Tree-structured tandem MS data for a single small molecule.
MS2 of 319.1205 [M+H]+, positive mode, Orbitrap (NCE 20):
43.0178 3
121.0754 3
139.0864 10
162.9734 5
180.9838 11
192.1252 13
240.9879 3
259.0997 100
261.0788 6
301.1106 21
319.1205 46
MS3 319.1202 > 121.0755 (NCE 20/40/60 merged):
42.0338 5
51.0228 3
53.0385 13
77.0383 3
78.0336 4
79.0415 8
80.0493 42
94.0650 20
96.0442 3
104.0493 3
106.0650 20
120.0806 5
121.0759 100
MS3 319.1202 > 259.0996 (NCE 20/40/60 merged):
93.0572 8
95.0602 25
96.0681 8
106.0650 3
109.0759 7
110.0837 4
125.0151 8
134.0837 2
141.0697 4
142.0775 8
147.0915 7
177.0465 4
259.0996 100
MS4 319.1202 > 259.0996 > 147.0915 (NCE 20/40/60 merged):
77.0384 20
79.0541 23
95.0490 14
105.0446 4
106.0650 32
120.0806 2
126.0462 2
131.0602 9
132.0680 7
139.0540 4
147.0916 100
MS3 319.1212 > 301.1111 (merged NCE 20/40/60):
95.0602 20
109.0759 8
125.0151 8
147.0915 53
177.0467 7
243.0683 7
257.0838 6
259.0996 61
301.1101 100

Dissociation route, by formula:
C17H20ClN2O2+ -(C10H11ClO2)-> C7H9N2+
C17H20ClN2O2+ -(C2H4O2)-> C15H16ClN2+ -(C6H5Cl)-> C9H11N2+
C17H20ClN2O2+ -(H2O)-> C17H18ClN2O+
1. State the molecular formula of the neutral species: C17H19ClN2O2
2. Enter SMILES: CC(=O)C1C(c2ccc(Cl)cc2)c2c(n[nH]c2C)CC1(C)O
